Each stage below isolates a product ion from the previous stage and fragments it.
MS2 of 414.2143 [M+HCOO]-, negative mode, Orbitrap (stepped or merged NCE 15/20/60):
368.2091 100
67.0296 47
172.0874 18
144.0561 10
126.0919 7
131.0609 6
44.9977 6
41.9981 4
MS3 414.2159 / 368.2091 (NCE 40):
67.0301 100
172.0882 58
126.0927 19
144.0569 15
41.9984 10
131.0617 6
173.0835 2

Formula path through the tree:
C21H28N5O4-, minus CH2O2 gives C20H26N5O2-
Question: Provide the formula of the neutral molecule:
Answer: C20H27N5O2
Question: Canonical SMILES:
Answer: CC(CC(=O)NCc1cccnc1-n1ccnc1)NC(=O)C1CCCCC1
